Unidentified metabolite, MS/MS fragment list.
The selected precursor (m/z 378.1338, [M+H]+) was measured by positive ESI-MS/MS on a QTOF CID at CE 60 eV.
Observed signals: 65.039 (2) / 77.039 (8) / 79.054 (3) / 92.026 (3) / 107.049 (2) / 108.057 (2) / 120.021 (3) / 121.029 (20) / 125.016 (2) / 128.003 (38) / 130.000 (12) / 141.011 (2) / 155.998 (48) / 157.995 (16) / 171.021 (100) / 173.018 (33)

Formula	C17H20ClN5O3
Smiles	O(CC)c1c(Cl)cc(CNc2cc(COC)nc3ncnn23)cc1OC
